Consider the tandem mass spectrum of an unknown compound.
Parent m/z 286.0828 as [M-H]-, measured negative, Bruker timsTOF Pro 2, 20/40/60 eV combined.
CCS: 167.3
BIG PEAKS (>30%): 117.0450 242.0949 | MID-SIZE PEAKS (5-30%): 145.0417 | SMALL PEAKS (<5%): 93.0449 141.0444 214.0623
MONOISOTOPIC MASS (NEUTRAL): 287.0906. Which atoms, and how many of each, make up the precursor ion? C14H12N3O4-. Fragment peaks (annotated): 242.0949 C13H12N3O2-, 145.0417 C8H5N2O-, 117.0450 C7H5N2-. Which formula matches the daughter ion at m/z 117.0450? C7H5N2-. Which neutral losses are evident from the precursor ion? CO2 (carbon dioxide) to 242.0949. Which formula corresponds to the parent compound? C14H13N3O4. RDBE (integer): 10. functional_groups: carboxylic acid, amide, pyridine, pyrrolidine, pyrimidine. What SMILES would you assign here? O=C(O)C1CCCN1C(=O)c1cnc2ccccn2c1=O. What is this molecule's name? 1-{4-oxo-4H-pyrido[1,2-a]pyrimidine-3-carbonyl}pyrrolidine-2-carboxylic acid.
